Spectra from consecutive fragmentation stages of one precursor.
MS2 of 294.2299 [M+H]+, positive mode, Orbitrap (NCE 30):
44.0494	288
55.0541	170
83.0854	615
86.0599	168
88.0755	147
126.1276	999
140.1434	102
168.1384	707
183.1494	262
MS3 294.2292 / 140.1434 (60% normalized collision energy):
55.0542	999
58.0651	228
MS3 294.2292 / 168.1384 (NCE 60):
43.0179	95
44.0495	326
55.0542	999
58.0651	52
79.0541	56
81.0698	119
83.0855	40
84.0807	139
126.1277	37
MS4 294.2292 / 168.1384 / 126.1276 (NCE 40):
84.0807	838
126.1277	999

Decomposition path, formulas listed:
C15H28N5O+, minus C6H10N4O gives C9H18N+
C15H28N5O+, minus C5H10N4 gives C10H18NO+, minus C2H2O gives C8H16N+
{"formula": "C15H27N5O", "smiles": "CCN(C(=O)Cn1nnnc1C(C)(C)C)C1CCCCC1"}
